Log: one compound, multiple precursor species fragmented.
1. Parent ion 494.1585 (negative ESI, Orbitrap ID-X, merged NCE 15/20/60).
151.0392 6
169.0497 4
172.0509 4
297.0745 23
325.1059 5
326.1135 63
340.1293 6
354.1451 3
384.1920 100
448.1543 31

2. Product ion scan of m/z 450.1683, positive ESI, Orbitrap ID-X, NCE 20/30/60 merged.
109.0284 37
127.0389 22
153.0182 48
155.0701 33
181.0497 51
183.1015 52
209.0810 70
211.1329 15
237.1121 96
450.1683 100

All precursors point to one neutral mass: 449.1603 from 494.1585 as [M+HCOO]-; 449.1610 from 450.1683 as [M+H]+.
What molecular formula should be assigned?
C21H27N3O6S
Which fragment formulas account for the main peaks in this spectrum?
from the [M+H]+ precursor, 237.1121 C13H17O4+; 211.1329 C12H19O3+; 209.0810 C11H13O4+; 183.1015 C10H15O3+
Write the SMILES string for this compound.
CCOc1cc(C(=O)Nc2ccc3c(c2)N(C)S(=O)(=O)N3C)cc(OCC)c1OCC
